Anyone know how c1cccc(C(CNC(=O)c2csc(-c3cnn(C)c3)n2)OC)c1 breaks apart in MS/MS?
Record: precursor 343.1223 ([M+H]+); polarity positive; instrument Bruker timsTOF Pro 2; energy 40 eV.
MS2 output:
+++, 30-100%: 120.056 192.023
++, 5-30%: 103.055 164.027
+, 0-5%: 105.072 135.081 164.032 194.019
CCS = 182.7
